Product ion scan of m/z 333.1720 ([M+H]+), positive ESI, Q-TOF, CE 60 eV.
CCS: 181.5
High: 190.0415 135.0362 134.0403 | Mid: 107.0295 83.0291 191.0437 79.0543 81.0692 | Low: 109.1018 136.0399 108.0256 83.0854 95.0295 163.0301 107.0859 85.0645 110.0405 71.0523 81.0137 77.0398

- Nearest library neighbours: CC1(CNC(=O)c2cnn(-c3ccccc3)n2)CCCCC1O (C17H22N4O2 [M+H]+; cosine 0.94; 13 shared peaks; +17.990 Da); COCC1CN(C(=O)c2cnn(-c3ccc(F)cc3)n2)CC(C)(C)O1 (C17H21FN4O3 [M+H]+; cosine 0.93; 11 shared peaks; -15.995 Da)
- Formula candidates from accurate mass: C17H21FN4O2 (-0.4 ppm), C11H26ClFN4O4 (+6.2 ppm), C13H17FN10 (+7.7 ppm), C9H22F2N6O5 (+8.3 ppm), C14H25ClN4O3 (+9.6 ppm); 40 CHNOPSFCl formulas within 10 ppm
- What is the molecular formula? C17H21FN4O2
- Any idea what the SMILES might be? CC(C)(CO)C(NC(=O)c1cnn(-c2ccc(F)cc2)n1)C1CC1
